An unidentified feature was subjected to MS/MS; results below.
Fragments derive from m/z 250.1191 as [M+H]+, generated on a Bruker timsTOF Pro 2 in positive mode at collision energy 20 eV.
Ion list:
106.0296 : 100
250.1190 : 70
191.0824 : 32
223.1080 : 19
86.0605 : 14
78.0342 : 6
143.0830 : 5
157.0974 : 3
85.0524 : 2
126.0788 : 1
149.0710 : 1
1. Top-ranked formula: C12H15N3O3
2. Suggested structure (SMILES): CNC(=O)C1CN(Cc2ccc(C#N)o2)CCO1
